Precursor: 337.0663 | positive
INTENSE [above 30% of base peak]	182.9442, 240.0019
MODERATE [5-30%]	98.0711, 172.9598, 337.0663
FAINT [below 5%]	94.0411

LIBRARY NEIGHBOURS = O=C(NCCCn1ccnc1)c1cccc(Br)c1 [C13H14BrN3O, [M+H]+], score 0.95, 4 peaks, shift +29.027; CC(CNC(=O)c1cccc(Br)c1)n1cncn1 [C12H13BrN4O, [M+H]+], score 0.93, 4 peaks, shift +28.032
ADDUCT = [M+H]+
FORMULA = C14H17BrN4O
SMILES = c1(C(=O)NCC(C)n2nc(C)nc2C)cccc(Br)c1
INSTRUMENT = Orbitrap ID-X
COLLISION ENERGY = merged NCE 20/30/60
